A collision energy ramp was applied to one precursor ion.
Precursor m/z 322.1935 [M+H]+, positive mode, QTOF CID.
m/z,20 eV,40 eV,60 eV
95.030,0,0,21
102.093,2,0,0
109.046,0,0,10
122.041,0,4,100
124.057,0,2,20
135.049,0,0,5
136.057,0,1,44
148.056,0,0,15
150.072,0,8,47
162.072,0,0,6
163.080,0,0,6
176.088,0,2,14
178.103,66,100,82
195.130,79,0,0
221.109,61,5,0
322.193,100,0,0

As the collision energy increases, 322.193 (C17H25FN3O2+) gives way to 122.041 (C7H5FN+) as the dominant ion.
Q: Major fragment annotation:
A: 221.109 C12H14FN2O+, 195.130 C11H16FN2+, 178.103 C11H13FN+, 176.088 C11H11FN+, 150.072 C9H9FN+, 148.056 C9H7FN+, 136.057 C8H7FN+, 124.057 C7H7FN+
Q: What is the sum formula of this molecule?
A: C17H24FN3O2
Q: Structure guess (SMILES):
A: CC1(NC(=O)NC2CCCN(c3ccccc3F)C2)CCOC1
